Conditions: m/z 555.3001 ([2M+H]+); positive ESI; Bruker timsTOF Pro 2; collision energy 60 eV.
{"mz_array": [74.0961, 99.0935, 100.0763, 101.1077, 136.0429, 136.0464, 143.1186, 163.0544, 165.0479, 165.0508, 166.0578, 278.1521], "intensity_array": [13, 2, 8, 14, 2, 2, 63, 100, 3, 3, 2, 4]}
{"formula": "C11H23N3O3S", "rdbe": "2", "smiles": "CC(=O)N1CCCN(S(=O)(=O)N(C)C(C)C)CC1"}
